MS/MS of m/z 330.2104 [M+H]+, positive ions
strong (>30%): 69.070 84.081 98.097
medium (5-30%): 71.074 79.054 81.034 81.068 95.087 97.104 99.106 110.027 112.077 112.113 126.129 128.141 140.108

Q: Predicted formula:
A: C17H31NO3S
Q: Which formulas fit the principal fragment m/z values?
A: 98.097 C6H12N+, 84.081 C5H10N+, 69.070 C5H9+
Q: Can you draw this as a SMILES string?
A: CCC1(CC)CN(C(=O)CC2CCCCCC2)CCS1(=O)=O
Q: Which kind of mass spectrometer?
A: Bruker timsTOF Pro 2
Q: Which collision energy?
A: 60 eV
Q: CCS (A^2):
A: 181.4
